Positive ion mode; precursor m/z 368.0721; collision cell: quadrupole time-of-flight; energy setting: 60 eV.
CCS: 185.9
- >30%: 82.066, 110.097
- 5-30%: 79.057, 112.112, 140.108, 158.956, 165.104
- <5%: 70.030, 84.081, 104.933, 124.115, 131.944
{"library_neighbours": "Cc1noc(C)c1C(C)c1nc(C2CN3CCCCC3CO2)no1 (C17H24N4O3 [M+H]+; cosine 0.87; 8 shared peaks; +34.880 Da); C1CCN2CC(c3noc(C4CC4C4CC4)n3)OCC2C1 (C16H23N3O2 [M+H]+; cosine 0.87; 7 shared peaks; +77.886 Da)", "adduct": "[M+H]+", "formula": "C14H18BrN5O2", "rdbe": "8", "name": "5-[(4-bromo-1H-pyrazol-1-yl)methyl]-3-[(3R)-octahydropyrido[2,1-c][1,4]oxazin-3-yl]-1,2,4-oxadiazole", "smiles": "Brc1cnn(Cc2nc(C3CN4CCCCC4CO3)no2)c1"}
